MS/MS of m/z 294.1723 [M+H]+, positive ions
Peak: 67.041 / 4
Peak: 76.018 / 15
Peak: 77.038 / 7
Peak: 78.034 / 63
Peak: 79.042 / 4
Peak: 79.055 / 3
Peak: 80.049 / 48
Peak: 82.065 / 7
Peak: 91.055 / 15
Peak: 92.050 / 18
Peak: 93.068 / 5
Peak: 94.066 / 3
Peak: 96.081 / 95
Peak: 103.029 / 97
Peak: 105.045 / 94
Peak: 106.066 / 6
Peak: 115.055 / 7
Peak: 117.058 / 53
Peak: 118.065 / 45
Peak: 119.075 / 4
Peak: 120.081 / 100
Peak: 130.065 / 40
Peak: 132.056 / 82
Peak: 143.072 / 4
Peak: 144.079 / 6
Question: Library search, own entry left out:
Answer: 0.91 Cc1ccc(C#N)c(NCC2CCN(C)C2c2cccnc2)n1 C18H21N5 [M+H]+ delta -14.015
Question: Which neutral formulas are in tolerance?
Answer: C17H19N5 (+3.3 ppm), C13H25ClFN3O (-6.8 ppm), C14H25F2NOS (+8.6 ppm), C15H29Cl2N (-9.1 ppm); 15 CHNOPSFCl formulas within 10 ppm
Question: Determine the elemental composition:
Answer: C17H19N5
Question: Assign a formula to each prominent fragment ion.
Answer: 132.056 C7H6N3+; 120.081 C8H10N+; 105.045 C6H5N2+; 103.029 C6H3N2+; 96.081 C6H10N+
Question: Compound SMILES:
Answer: c1ccncc1C1C(CNc2ncccc2C#N)CCN1C
Question: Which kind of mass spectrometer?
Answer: Bruker timsTOF Pro 2
Question: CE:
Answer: 60 eV
Question: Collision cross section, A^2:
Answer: 171.0
